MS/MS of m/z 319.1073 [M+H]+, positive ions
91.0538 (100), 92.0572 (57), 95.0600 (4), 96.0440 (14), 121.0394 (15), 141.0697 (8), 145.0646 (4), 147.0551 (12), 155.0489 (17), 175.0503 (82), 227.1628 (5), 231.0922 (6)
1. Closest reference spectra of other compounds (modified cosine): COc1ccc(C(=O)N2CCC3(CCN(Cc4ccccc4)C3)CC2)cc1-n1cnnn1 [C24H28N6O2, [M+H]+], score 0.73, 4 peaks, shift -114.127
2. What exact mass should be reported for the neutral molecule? 318.1004
3. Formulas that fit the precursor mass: C12H24Cl2O5 (-0.2 ppm), C19H14N2O3 (-1.3 ppm), C13H19ClF4O2 (-3.0 ppm), C12H11FN8O2 (+3.5 ppm), C8H16F2N4O7 (+4.1 ppm); 36 CHNOPSFCl formulas within 5 ppm
4. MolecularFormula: C19H14N2O3
5. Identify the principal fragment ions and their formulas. 175.0503 C9H7N2O2+; 155.0489 C11H7O+; 147.0551 C8H7N2O+; 121.0394 C6H5N2O+; 91.0538 C7H7+
6. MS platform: Orbitrap ID-X
7. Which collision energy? 60% (normalized)
